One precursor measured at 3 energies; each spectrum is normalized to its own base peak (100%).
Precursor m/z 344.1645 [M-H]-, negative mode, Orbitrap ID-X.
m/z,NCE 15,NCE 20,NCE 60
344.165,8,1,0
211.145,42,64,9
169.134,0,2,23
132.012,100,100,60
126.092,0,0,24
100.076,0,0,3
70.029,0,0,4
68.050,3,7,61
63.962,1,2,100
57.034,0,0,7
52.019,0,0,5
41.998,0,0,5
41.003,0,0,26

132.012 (C4H6NO2S-) rules the low-energy spectrum, and 63.962 (O2S-) rules the high-energy one.
Fragments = 211.145 C11H19N2O2-, 169.134 C9H17N2O-, 132.012 C4H6NO2S-, 126.092 C7H12NO-, 68.050 C4H6N-, 63.962 O2S-, 41.003 C2HO-
Formula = C15H27N3O4S
Smiles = CC(C)N1C(=O)CN(C(=O)CC2(C)CCS(=O)(=O)N2)CC1(C)C
